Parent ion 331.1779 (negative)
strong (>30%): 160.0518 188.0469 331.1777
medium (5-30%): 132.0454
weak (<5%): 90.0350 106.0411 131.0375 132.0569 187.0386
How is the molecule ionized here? [M-H]-. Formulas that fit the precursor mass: C9H26ClFN8O2 (+0.1 ppm), C17H24N4O3 (+1.0 ppm), C14H28ClF3N2O (+2.9 ppm), C16H29ClN2O3 (-4.5 ppm), C12H22F2N8O (-9.9 ppm); 26 CHNOPSFCl formulas within 10 ppm. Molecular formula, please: C17H24N4O3. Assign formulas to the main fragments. 188.0469 C9H6N3O2-, 160.0518 C8H6N3O-. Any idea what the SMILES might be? c1cnn2c(=O)c(CC(=O)N3CCOCC3CC(C)C)c(C)[nH]c12. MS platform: Bruker timsTOF Pro 2. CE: 20/40/60 eV combined. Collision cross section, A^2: 177.1.
